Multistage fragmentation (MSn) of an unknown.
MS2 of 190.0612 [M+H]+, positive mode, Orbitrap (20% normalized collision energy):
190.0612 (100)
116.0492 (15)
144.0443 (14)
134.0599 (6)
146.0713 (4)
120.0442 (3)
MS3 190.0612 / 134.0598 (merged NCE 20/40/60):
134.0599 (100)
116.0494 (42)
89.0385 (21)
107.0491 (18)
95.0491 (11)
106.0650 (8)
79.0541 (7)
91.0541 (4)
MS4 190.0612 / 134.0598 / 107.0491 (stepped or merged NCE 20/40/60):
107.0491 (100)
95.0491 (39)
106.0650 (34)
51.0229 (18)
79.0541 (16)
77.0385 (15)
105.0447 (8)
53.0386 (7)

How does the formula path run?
C9H8N3O2+, minus CN2O gives C8H8NO+, minus CHN gives C7H7O+
Formula	C9H7N3O2
Smiles	O=C(O)c1ccccc1-n1ccnn1
Name	2-(1H-1,2,3-TRIAZOL-1-YL)BENZOIC ACID
